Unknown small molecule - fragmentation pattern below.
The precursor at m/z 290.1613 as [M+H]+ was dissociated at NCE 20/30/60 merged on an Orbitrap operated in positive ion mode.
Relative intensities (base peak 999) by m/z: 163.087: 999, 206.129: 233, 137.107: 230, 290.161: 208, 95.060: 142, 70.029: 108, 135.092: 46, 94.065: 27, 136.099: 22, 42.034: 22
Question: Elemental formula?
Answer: C14H19N5O2
Question: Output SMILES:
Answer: n1oc(C(C)NC(=O)c2c3c(nn2C)CCCC3)nc1C
